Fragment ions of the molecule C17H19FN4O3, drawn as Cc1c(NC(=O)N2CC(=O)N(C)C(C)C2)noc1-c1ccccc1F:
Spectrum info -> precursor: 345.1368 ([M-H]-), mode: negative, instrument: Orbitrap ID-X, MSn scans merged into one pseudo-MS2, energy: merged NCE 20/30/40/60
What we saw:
m/z:40.0191, rel:4, annotation:C2H2N-
m/z:41.9980, rel:100, annotation:CNO-
m/z:75.0238, rel:8, annotation:C6H3-
m/z:95.0300, rel:10, annotation:C6H4F-
m/z:116.0507, rel:4
m/z:120.0255, rel:4
m/z:127.0871, rel:31, annotation:C6H11N2O-
m/z:144.0452, rel:41, annotation:C9H6NO-
m/z:145.0526, rel:9
m/z:156.0455, rel:2, annotation:C10H6NO-
m/z:176.0512, rel:11, annotation:C10H7FNO-
m/z:179.0567, rel:6, annotation:C7H7N4O2-
m/z:180.0771, rel:6, annotation:C8H10N3O2-
m/z:191.0622, rel:7, annotation:C10H8FN2O-
m/z:194.0806, rel:7, annotation:C8H10N4O2-
m/z:206.0928, rel:6, annotation:C10H12N3O2-
m/z:284.1037, rel:20, annotation:C15H14N3O3-
m/z:310.1070, rel:15, annotation:C16H14N4O3-
m/z:325.1303, rel:10, annotation:C17H17N4O3-
m/z:345.1367, rel:90, annotation:C17H18FN4O3-
